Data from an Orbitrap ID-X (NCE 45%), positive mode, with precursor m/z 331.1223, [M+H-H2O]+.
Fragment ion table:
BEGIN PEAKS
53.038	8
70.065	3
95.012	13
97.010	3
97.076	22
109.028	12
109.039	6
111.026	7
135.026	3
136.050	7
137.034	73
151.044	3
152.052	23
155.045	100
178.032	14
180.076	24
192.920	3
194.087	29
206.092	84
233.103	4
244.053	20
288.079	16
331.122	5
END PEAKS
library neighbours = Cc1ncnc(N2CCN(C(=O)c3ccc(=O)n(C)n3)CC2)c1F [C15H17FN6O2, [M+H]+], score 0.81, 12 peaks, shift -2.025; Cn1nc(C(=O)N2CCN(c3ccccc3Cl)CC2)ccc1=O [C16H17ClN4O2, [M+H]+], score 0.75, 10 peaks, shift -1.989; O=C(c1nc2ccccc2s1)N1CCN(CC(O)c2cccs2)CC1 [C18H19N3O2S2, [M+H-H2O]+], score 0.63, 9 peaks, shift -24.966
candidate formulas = C16H20N4O3S (-0.1 ppm), C11H23F2N2O6P (-1.7 ppm), C19H16F4N2 (+1.8 ppm), C9H26ClN6O2PS (-2.4 ppm); 45 CHNOPSFCl formulas within 5 ppm
formula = C16H20N4O3S
groups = amide; alcohol; tertiary amine; piperazine; thiophene
smiles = C1CN(C(=O)c2ccc(=O)n(C)n2)CCN1CC(O)c1cccs1
